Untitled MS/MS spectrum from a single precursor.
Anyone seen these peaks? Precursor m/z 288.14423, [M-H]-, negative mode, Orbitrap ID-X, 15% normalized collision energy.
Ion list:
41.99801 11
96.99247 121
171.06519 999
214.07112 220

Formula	C13H23NO6
Smiles	CC(C)(C)OC(=O)CC(NC(=O)OC(C)(C)C)C(=O)O
Name	BOC-D-ASP(OTBU)-OH
